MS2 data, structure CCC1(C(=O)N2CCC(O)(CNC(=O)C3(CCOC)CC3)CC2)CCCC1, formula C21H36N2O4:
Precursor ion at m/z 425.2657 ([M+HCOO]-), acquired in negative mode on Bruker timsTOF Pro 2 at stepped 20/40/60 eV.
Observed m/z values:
mass,rel. int.
379.261,100
347.234,22
140.108,12
178.087,4
168.140,3
218.154,3
210.114,2
329.222,2
110.061,2
Collision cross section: 210.8
